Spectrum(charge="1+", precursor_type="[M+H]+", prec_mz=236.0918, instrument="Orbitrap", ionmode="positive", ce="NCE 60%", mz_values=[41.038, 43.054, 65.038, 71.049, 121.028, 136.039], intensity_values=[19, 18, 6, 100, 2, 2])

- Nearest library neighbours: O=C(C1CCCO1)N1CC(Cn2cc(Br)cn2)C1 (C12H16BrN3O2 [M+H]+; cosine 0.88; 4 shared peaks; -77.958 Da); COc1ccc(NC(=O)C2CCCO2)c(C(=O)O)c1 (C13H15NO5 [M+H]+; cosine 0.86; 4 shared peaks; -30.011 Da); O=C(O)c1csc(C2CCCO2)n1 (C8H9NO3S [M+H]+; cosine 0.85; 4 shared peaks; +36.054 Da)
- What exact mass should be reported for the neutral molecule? 235.0845
- Empirical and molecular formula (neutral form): C12H13NO4
- Fragment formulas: 71.049 C4H7O+, 43.054 C3H7+, 41.038 C3H5+
- Any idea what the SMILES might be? O=C(O)c1cccc(NC(=O)C2CCCO2)c1
